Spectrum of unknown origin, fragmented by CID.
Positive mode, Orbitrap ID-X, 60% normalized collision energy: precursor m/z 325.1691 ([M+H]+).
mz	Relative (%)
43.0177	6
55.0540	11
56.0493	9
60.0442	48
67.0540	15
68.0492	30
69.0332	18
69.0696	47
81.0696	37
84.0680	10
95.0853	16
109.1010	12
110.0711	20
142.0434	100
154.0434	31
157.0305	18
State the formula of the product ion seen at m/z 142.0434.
C5H8N3S+
What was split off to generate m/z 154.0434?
C9H17NO2
Identify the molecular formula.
C15H24N4O2S
Double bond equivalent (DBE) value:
6
In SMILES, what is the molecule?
CC1CCCC(NC(=O)C[S+]([O-])c2n[nH]c(C3CC3)n2)C1C
